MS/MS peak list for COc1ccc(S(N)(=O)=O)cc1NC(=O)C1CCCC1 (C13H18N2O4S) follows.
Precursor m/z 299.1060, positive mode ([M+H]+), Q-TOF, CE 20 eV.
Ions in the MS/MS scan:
m/z        RA
---------------------
218.118    100
282.080    22
122.060    6
186.022    4
236.129    3
